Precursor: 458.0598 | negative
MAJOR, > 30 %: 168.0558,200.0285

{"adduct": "[M+HCOO]-", "neutral_mass": "413.0616", "formula": "C18H15N5O3S2", "fragments": "200.0285 C10H6N3S-", "smiles": "NS(=O)(=O)c1ccc(NC(=O)CSc2nnc3ccc4ccccc4n23)cc1", "instrument": "Orbitrap ID-X", "collision_energy": "NCE 60%"}
